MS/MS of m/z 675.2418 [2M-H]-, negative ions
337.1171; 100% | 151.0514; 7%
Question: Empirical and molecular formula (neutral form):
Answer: C17H17F3N2O2
Question: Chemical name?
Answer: 6-methyl-4-oxo-N-{2-[3-(trifluoromethyl)phenyl]propyl}-1,4-dihydropyridine-3-carboxamide
Question: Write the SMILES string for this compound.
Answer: Cc1cc(=O)c(C(=O)NCC(C)c2cccc(C(F)(F)F)c2)c[nH]1
Question: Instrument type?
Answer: Bruker timsTOF Pro 2
Question: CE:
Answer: 20/40/60 eV combined
Question: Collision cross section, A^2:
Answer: 261.3
